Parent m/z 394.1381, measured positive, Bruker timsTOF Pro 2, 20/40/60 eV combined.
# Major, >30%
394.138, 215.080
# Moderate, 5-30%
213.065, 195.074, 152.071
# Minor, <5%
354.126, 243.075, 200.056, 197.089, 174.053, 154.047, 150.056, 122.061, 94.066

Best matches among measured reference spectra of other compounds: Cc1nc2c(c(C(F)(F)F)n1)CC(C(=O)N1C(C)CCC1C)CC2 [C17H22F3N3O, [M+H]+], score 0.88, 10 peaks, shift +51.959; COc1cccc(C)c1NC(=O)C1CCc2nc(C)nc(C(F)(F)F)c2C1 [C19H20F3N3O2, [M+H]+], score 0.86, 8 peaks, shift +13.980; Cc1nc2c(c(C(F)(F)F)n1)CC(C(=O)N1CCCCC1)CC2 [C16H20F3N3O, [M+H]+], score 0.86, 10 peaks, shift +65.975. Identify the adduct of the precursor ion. [M+H]+. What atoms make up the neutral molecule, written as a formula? C19H18F3N3O3. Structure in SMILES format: Cc1nc2c(c(C(F)(F)F)n1)CC(C(=O)Nc1cc3c(cc1C)OCO3)CC2. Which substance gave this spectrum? 2-methyl-N-(6-methyl-1,3-dioxaindan-5-yl)-4-(trifluoromethyl)-5,6,7,8-tetrahydroquinazoline-6-carboxamide.
